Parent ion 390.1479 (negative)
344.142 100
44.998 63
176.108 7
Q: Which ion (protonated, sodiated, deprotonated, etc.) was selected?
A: [M+HCOO]-
Q: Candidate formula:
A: C20H24ClNO2
Q: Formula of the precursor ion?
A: C21H25ClNO4-
Q: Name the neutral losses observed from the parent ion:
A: CH2O2 (formic acid from the adduct) to 344.142
Q: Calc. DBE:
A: 9
Q: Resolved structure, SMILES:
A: c1c(Cl)cccc1C(O)CCNC(=O)c1ccc(C(C)(C)C)cc1
Q: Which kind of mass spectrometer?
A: Orbitrap ID-X
Q: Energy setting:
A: 20% (normalized)
